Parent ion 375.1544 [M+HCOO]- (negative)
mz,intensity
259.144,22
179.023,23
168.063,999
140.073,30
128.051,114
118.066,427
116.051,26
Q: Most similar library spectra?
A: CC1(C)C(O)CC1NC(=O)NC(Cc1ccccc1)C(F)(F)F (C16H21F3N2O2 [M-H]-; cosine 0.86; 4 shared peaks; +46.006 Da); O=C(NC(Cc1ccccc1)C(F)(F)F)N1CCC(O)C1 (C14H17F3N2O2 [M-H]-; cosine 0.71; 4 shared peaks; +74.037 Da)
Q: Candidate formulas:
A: C18H25ClF2O (0.0 ppm), C16H21F3N2O2 (+2.1 ppm), C10H26N4O6S (-3.4 ppm), C13H28ClFN2O2S (+5.4 ppm), C11H22N8O2S (-7.4 ppm); 44 CHNOPSFCl formulas within 10 ppm
Q: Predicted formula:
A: C16H21F3N2O2
Q: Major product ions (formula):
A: 168.063 C9H8F2N-; 128.051 C9H6N-; 118.066 C8H8N-
Q: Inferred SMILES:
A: O=C(NC1CCC(O)CC1)NC(Cc1ccccc1)C(F)(F)F
Q: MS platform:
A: Bruker timsTOF Pro 2
Q: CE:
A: 40 eV
Q: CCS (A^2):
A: 182.6
